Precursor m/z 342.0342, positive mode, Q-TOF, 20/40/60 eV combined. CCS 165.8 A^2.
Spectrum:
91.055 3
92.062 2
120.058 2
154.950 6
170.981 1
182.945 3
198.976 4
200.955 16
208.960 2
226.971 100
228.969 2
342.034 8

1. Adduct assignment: [M+H]+
2. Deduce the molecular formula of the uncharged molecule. C14H16BrNO4
3. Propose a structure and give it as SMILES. O=C(O)C1CCN(Cc2cc3c(cc2Br)OCCO3)C1
